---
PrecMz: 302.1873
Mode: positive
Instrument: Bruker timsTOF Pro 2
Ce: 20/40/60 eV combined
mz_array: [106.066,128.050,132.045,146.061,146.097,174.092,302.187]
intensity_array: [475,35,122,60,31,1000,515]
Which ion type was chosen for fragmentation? [M+H]+. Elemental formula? C17H23N3O2. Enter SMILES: CC(=O)N1CCN(Cc2ccccc2NC(=O)C2CC2)CC1.
